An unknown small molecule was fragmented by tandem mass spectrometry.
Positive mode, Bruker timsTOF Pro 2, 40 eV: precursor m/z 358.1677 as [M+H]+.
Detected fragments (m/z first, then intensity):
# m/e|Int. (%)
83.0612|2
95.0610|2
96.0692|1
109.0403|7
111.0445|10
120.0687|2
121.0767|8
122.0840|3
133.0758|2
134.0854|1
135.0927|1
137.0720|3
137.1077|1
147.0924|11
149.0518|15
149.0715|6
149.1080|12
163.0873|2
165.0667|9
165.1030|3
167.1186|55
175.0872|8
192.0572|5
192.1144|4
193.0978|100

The [M+H]+ assignment implies a neutral mass of 358.1677 - 1.0073 = 357.1604 Da.
10 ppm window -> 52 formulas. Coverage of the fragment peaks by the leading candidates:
C19H24N3O2P -0.5 ppm, 100%
C18H20FN5O2 +0.9 ppm, 100%
C15H21F2N5O3 -2.3 ppm, 100%
C16H25FN3O3P -3.7 ppm, 100%
C17H25ClFN3O2 -4.2 ppm, 100%
Coverage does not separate C18H20FN5O2 from C19H24N3O2P; the formula is C18H20FN5O2 (+0.9 ppm, RDBE 11).
Candidate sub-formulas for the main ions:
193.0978 C10H13N2O2+, loss of C8H8FN3
165.0667 C8H9N2O2+, loss of C10H12FN3
149.0715 C8H9N2O+, loss of C10H12FN3O
149.0518 C8H6FN2+, loss of C10H15N3O2
111.0445 C6H7O2+, loss of C12H14FN5
Suggested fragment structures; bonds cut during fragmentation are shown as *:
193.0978 *C(=O)C1CCCOC1c1nccn1C
149.0715 *C1CCCOC1c1nccn1*
149.0518 *Cc1nc2cc(F)ccc2[nH]1
111.0445 *C(=O)C1CCCOC1*
Hence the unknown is Cn1ccnc1C1OCCCC1C(=O)NCc1nc2cc(F)ccc2[nH]1, corresponding to C18H20FN5O2.
